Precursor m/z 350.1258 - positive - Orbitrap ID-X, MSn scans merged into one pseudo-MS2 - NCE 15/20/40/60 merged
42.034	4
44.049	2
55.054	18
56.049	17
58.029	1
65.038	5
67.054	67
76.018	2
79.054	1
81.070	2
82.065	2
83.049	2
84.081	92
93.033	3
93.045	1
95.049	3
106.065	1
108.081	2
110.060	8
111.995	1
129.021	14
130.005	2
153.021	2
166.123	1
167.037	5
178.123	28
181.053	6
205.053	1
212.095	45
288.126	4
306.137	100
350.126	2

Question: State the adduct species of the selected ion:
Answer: [M+H]+
Question: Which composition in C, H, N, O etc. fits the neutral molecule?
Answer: C17H20ClN3O3
Question: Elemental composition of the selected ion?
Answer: C17H21ClN3O3+
Question: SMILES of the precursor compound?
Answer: O=C(O)C1(C(=O)N2CCC(Nc3ncccc3Cl)CC2)CC=CC1
